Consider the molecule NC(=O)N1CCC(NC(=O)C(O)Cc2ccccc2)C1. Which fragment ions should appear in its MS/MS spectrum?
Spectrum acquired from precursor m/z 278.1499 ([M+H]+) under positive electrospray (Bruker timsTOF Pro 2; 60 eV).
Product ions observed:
strong (>30%): 77.039 103.056
medium (5-30%): 70.064 85.040 91.055 115.055 130.066 131.049
weak (<5%): 79.056 84.046 102.048 117.057 118.063 120.081 154.067
CCS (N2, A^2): 162.1
